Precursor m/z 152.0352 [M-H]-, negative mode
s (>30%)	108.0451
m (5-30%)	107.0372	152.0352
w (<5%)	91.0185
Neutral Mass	153.0426
Formula	C7H7NO3
Fragments	108.0451 C6H6NO-; 107.0372 C6H5NO-
Neutral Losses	CO2 (carbon dioxide) to 108.0451
Rdbe	5
Groups	carboxylic acid, phenol, aniline nitrogen, benzene ring
Name	3-Amino-4-hydroxybenzoic acid
Smiles	Nc1cc(C(=O)O)ccc1O
Instrument	Orbitrap ID-X
Collision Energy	NCE 20/30/60 merged
